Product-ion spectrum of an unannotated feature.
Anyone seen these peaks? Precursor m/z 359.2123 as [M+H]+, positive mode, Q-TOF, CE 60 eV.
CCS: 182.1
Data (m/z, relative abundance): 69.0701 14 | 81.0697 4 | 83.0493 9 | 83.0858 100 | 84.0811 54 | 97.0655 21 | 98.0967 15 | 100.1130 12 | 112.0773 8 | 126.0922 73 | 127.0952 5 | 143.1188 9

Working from [M+H]+: M = 359.2123 - 1.0073 = 358.2050 Da.
Formula: C16H30N4O3S, +3.2 ppm, RDBE 4 (one of 39 candidates at 10 ppm).
Fragment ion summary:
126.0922 C7H12NO+, loss of C9H19N3O2S
98.0967 C6H12N+, loss of C10H19N3O3S
97.0655 C6H9O+, loss of C10H22N4O2S
84.0811 C5H10N+, loss of C11H21N3O3S; tetrahydropyridinium (piperidine type)
83.0858 C6H11+, loss of C10H20N4O3S
Matched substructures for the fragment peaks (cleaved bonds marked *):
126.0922 *C(=O)N1CCC(C)CC1
98.0967 *N1CCC(C)CC1
84.0811 *N1CCCCC1
83.0858 *CCC(C)CC*
Assigned: 1-(4-methylpiperidine-1-carbonyl)-4-(piperidine-1-sulfonyl)piperazine / C16H30N4O3S / CC1CCN(C(=O)N2CCN(S(=O)(=O)N3CCCCC3)CC2)CC1
